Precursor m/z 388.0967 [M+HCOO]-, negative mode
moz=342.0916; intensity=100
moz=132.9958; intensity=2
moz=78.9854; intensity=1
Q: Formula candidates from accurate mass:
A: C16H19ClFNO4 (-0.5 ppm), C17H17N3O3S (-1.6 ppm), C9H16ClF2N7O3 (+4.0 ppm), C11H23Cl2N5OS (-4.5 ppm); 41 CHNOPSFCl formulas within 5 ppm
Q: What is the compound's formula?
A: C17H17N3O3S
Q: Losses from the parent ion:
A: CH2O2 (formic acid from the adduct) to 342.0916
Q: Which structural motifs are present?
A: amide; sulfone; benzene ring; imidazole
Q: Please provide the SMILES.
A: CS(=O)(=O)CCC(=O)Nc1ccc(-n2cnc3ccccc32)cc1
Q: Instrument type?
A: Orbitrap ID-X
Q: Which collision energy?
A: NCE 15
